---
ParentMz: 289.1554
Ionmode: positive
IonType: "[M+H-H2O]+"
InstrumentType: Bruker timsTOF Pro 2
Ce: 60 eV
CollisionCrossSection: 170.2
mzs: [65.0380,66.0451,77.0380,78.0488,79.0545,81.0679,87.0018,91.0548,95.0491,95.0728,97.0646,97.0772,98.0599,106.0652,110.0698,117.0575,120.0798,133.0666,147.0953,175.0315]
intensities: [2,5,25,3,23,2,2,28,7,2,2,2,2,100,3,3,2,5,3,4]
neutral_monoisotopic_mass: 306.1580
Write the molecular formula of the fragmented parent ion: C16H21N2O3+
Name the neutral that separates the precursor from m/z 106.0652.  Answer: C9H13NO3
Identify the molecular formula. C16H22N2O4
Substructures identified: carboxylic acid, amide, pyridine
Putative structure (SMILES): CCc1ccnc(C(=O)NCC(C(=O)O)C2CCOCC2)c1
